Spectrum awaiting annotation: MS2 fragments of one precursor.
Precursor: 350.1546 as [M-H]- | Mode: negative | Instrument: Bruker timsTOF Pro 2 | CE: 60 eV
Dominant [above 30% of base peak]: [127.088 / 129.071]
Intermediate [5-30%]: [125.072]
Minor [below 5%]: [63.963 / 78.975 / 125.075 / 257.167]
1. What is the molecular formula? C17H25N3O3S
2. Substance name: N-(5-methyl-2,3-dihydro-1H-inden-1-yl)-1-(methylsulfamoyl)piperidine-4-carboxamide
3. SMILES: CNS(=O)(=O)N1CCC(C(=O)NC2CCc3cc(C)ccc32)CC1
